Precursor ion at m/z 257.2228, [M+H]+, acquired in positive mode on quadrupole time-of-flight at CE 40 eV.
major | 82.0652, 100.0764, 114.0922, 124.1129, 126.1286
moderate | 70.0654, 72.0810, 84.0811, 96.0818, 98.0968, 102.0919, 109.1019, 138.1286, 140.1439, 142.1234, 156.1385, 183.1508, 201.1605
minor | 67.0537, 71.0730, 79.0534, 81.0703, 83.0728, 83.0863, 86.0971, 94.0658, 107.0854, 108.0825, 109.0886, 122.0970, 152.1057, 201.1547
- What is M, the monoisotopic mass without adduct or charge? 256.2151
- Suggest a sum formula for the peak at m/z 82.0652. C5H8N+
- For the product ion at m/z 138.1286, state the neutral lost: C5H13NO2
- Determine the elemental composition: C14H28N2O2
- Structure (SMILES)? CNC(=O)C(C)(C)CNC1CC(C)(C)OC1(C)C
